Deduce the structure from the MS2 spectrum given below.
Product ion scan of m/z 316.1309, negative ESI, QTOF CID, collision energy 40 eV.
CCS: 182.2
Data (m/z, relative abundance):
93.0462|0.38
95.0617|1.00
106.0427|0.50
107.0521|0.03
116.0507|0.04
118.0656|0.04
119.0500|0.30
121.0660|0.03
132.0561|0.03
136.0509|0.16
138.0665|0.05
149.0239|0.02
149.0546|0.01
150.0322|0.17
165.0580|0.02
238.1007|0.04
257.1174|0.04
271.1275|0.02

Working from [M-H]-: M = 316.1309 + 1.0073 = 317.1382 Da.
My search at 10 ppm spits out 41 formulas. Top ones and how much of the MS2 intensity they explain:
C13H20FN3O5 -1.6 ppm, 100%
C16H19N3O4 +2.0 ppm, 99%
C9H16FN9O3 +6.8 ppm, 100%
Equal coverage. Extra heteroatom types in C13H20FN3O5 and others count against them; C16H19N3O4 stands (+2.0 ppm, RDBE 9).
My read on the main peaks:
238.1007 C14H12N3O-, loss of C2H6O3
138.0665 C6H8N3O-, loss of C10H10O3
136.0509 C6H6N3O-, loss of C10H12O3
119.0500 C8H7O-, loss of C8H11N3O3
106.0427 C5H4N3-, loss of C11H14O4
95.0617 C5H7N2-, loss of C11H11NO4
93.0462 C5H5N2-, loss of C11H13NO4
Each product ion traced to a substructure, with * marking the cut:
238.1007 *c1ccc(CCNC(=O)c2cc(C)n(C)n2)c(*)c1
138.0665 *NC(=O)c1cc(C)n(C)n1
136.0509 *NC(=O)c1cc(C)n(C)n1
119.0500 *Cc1ccc(*)cc1OC
Output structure COc1cc(C(=O)O)ccc1CCNC(=O)c1cc(C)n(C)n1, formula C16H19N3O4.
